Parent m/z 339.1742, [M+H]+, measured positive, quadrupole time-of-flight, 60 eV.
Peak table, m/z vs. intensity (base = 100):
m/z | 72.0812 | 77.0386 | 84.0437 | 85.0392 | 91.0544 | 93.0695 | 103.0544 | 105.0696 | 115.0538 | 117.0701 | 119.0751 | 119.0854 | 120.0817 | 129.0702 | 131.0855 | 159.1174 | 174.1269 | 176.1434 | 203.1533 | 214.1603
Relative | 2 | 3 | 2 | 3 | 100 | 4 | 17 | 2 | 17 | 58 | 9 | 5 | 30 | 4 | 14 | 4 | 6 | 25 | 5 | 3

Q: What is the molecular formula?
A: C17H26N2O3S
Q: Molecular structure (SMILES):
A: CC1(C)CN(C(=O)C(N)CCS(C)(=O)=O)CC1c1ccccc1
